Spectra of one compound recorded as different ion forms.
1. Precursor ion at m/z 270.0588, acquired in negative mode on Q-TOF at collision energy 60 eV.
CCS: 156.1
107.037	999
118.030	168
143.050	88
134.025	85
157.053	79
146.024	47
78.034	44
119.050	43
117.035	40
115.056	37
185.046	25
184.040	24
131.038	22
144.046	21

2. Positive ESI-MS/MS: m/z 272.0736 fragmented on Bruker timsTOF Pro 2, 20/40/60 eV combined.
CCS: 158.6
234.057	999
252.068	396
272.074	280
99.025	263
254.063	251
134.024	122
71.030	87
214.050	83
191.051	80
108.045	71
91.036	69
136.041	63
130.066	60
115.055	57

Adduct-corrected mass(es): 271.0661 from 270.0588 as [M-H]-, 271.0663 from 272.0736 as [M+H]+.
Neutral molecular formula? C12H11F2NO4
Product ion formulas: from the [M-H]- precursor, 157.053 C10H7NO-, 146.024 C8H4NO2-, 134.025 C7H4NO2-, 118.030 C7H4NO-, 107.037 C6H5NO-
Compound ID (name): 5-(3,3-difluorocyclobutaneamido)-2-hydroxybenzoic acid
Top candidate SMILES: O=C(O)c1cc(NC(=O)C2CC(F)(F)C2)ccc1O
